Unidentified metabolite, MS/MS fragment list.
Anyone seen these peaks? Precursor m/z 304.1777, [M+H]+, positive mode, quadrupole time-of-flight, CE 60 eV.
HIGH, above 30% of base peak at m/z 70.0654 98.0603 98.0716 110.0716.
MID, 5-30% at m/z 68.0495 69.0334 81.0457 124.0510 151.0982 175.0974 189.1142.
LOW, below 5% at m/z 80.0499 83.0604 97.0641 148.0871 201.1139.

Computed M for [M+H]+: 304.1777 - 1.0073 = 303.1704
Searched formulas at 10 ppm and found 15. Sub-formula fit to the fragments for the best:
C13H26N3O3P -2.5 ppm, 99%
C15H21N5O2 +3.0 ppm, 100%
C10H22ClN9 +5.8 ppm, 96%
C10H19F2N9 -9.0 ppm, 97%
Fragment-based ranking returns C15H21N5O2; error = +3.0 ppm, RDBE = 8.
Here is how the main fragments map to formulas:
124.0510 C5H6N3O+, loss of C10H16N2O
110.0716 C5H8N3+, loss of C10H14N2O2
98.0716 C4H8N3+, loss of C11H14N2O2
98.0603 C5H8NO+, loss of C10H14N4O
81.0457 C4H5N2+, loss of C11H17N3O2
70.0654 C4H8N+, loss of C11H14N4O2; pyrrolinium (proline/pyrrolidine immonium)
69.0334 C4H5O+, loss of C11H17N5O
Pretty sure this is CCC(=O)N1CCC(C(=O)Nc2cc(C)n(CCC#N)n2)C1 - formula checks out as C15H21N5O2.
This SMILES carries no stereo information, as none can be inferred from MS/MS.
